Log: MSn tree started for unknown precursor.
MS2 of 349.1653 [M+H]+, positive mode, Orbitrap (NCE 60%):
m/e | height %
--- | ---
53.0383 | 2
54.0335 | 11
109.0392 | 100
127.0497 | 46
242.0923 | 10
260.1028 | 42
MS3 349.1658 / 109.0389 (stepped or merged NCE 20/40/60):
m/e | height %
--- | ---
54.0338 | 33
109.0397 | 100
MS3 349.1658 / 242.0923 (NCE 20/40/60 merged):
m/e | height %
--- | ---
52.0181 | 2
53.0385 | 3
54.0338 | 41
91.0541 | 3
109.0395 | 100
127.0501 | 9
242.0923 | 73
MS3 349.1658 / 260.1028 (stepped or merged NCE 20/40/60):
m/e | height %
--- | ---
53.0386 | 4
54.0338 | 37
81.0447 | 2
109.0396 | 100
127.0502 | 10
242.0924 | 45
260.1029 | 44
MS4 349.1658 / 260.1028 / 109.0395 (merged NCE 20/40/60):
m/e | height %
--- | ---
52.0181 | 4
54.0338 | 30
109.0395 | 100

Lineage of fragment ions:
C20H21N4O2+, minus C15H16N2O gives C5H5N2O+
C20H21N4O2+, minus C7H9N gives C13H12N3O2+
1. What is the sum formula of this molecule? C20H20N4O2
2. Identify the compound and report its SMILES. Cc1ccccc1NC(=O)c1cc(C(=O)Nc2ccccc2C)n(C)n1
3. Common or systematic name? 1-methyl-N~3~,N~5~-bis(2-methylphenyl)-1H-pyrazole-3,5-dicarboxamide
